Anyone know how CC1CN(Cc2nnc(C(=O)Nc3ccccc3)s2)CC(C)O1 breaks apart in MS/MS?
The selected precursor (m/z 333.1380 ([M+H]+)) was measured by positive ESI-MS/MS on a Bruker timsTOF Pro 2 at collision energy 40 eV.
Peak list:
Mass       intensity
---------------------
70.0657    0.07
84.0814    0.02
86.0604    0.02
110.0974   0.08
128.1079   1.00
Collision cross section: 187.4
